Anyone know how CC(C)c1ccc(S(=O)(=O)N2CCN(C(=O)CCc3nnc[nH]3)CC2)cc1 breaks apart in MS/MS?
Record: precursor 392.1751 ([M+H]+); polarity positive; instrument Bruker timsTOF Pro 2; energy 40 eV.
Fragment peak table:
mz           height       label
--------------------------------------
85.077       0.324        C4H9N2+
86.085       0.136        C4H10N2+
96.056       0.551        C4H6N3+
119.086      0.056        C9H11+
124.051      1.000        C5H6N3O+
147.092      0.025
183.049      0.064        C9H11O2S+
269.133      0.822        C13H21N2O2S+
CCS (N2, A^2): 192.5
